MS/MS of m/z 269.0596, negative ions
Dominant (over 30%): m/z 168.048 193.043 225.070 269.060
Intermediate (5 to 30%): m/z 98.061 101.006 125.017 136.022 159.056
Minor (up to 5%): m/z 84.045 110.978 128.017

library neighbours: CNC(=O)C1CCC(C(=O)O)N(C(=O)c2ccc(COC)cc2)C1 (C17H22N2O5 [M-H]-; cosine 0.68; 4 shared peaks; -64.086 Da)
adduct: [M-H]-
formula: C11H14N2O4S
fragments: 225.070 C10H13N2O2S-; 193.043 C9H9N2OS-; 125.017 C5H5N2S-; 110.978 C4HNOS-; 98.061 C5H8NO-
smiles: COc1nscc1CN(C)C(=O)C1(C(=O)O)CC1
instrument: Orbitrap ID-X
collision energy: NCE 15%
